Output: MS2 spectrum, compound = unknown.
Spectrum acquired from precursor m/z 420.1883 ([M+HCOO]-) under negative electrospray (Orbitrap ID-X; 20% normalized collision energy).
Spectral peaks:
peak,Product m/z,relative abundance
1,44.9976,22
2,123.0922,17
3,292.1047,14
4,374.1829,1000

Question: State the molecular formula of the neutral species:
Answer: C18H25N5O4
Question: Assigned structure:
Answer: COc1cc(C(=O)NCc2nnnn2C2CCCCC2)cc(OC)c1OC
